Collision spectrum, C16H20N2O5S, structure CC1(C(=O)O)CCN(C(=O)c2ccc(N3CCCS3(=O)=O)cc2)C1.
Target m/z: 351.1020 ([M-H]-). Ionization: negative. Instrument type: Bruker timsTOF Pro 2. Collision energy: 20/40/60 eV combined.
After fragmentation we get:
mz	Relative intensity
63.963	3
104.051	5
147.056	8
196.042	2
215.119	37
307.113	57
351.102	100
CCS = 192.7
